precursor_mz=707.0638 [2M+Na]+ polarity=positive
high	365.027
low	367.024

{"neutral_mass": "342.0376", "formula": "C13H15ClN4OS2", "instrument": "Bruker timsTOF Pro 2", "collision_energy": "20/40/60 eV combined", "ccs": "249.5"}
